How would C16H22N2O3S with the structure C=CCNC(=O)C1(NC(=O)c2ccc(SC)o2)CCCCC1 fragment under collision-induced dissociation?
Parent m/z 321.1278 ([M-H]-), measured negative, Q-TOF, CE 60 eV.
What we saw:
65.0040	100
66.0355	3
70.9967	6
97.9841	41
109.0399	2
120.0459	3
137.0948	3
137.0971	3
164.1085	23
222.0628	2
Ion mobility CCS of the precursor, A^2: 180.7
